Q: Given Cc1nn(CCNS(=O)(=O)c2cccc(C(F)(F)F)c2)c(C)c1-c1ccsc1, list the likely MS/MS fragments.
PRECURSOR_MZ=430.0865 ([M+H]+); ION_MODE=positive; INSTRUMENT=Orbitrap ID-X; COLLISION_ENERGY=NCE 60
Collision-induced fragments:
m=138.0368;h=6
m=143.0303;h=6
m=145.0258;h=49
m=146.0836;h=3
m=163.0362;h=19
m=173.0321;h=100
m=178.0557;h=9
m=179.0637;h=89
m=191.0636;h=48
m=205.0791;h=4
m=208.9879;h=27
m=252.0302;h=6
